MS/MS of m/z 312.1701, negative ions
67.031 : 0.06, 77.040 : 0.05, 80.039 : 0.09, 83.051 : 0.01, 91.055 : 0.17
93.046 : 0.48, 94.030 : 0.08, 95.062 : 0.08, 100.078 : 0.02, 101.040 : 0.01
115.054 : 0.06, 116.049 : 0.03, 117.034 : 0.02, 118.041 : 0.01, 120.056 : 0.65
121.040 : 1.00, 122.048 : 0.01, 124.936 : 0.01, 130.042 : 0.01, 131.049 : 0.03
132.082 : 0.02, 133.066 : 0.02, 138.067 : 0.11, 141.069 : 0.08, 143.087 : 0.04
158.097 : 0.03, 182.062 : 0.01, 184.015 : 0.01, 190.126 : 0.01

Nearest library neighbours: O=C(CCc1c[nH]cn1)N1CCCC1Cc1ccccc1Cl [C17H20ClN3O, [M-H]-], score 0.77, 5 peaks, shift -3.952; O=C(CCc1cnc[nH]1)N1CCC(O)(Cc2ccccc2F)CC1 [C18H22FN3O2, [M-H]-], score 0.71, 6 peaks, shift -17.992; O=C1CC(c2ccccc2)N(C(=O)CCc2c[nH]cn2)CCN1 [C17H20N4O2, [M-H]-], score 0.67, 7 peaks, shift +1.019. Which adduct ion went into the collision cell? [M-H]-. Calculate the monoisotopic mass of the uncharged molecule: 313.1790. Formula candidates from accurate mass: C11H28FN5S2 (+1.2 ppm), C10H24FN5O5 (+3.9 ppm), C18H23N3O2 (-5.3 ppm), C12H29Cl2N5 (-8.4 ppm); 22 CHNOPSFCl formulas within 10 ppm. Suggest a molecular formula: C18H23N3O2. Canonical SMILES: O=C(CCc1c[nH]cn1)N1CCCC1(CO)Cc1ccccc1. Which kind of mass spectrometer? Bruker timsTOF Pro 2. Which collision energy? 60 eV. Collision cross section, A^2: 173.5.
